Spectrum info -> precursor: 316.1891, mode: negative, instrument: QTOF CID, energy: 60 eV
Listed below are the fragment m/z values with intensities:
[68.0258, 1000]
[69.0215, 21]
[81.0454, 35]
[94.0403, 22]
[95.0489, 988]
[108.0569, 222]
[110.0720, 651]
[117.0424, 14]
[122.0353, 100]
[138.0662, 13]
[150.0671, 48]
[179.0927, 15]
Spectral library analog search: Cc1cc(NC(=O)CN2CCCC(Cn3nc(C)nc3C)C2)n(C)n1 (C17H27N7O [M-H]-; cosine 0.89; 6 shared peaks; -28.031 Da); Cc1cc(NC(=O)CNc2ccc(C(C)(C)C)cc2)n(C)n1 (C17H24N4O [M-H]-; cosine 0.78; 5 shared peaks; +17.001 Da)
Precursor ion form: [M-H]-
Which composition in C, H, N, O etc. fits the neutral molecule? C15H23N7O
Enter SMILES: c1ncnn1CC1CCCN(CC(=O)Nc2cc(C)nn2C)C1
